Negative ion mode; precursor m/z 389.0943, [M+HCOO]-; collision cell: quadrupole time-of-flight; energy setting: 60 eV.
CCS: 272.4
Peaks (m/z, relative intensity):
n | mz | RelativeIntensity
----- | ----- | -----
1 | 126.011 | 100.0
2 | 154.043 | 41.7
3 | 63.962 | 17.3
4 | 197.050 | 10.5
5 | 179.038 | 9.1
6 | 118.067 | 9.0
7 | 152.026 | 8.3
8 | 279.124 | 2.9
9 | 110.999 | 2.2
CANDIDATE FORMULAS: C15H21ClN2O3S (-0.1 ppm), C11H20ClF2N4O2P (-5.7 ppm), C12H20F3N2O2PS (+7.5 ppm); 94 CHNOPSFCl formulas within 10 ppm
FORMULA: C15H21ClN2O3S
SMILES: CCNc1ccc(Cl)cc1C(=O)NCC1CCS(=O)(=O)CC1
